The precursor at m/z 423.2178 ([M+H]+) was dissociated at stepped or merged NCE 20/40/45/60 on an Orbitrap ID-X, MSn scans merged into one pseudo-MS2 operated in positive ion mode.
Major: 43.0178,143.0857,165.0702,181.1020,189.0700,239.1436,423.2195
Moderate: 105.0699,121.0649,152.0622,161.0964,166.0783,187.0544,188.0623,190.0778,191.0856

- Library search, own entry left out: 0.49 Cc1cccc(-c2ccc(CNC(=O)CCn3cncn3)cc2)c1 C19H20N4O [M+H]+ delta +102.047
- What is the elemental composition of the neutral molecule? C23H31FO6
- Major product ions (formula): 239.1436 C17H19O+; 181.1020 C11H14FO+; 166.0783 C10H11FO+; 161.0964 C11H13O+; 143.0857 C11H11+; 121.0649 C8H9O+; 105.0699 C8H9+; 43.0178 C2H3O+
